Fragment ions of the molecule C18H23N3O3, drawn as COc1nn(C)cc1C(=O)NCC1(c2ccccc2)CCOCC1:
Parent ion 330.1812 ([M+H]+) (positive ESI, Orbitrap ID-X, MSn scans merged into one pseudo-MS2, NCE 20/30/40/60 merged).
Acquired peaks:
mz | Rel. Int. | Ion
:-: | :-: | :-:
42.034 | 2 | C2H4N+
44.049 | 5 | 
53.002 | 4 | 
55.018 | 4 | C3H3O+
71.060 | 10 | C3H7N2+
82.029 | 10 | C4H4NO+
124.027 | 5 | C5H4N2O2+
139.050 | 100 | C6H7N2O2+
156.076 | 3 | C6H10N3O2+
330.181 | 19 | C18H24N3O3+
